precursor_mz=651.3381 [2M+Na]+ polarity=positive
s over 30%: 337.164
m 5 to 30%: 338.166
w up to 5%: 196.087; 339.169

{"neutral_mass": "314.1743", "formula": "C17H22N4O2", "fragments": "337.164 C17H22N4NaO2+", "smiles": "C1CC(CNC(=O)Nc2cc(C)n(-c3ccccc3)n2)(OC)C1", "name": "3-[(1-methoxycyclobutyl)methyl]-1-(5-methyl-1-phenyl-1H-pyrazol-3-yl)urea", "instrument": "Bruker timsTOF Pro 2", "collision_energy": "40 eV", "ccs": "260.4"}
